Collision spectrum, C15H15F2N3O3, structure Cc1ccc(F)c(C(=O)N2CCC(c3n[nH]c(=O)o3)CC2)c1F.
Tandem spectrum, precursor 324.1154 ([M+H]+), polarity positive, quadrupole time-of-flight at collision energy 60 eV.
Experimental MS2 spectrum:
strong (>30%): 127.036 155.031
medium (5-30%): 101.021 107.030 135.025
weak (<5%): 77.039
Collision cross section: 172.9
